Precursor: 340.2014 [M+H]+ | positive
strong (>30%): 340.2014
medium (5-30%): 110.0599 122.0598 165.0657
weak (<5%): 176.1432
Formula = C20H25N3O2
Rdbe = 10
Name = 3-[(6-methoxypyridin-3-yl)methyl]-1-(4-phenylcyclohexyl)urea
Smiles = COc1ccc(CNC(=O)NC2CCC(c3ccccc3)CC2)cn1
Instrument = Orbitrap ID-X
Collision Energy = NCE 20
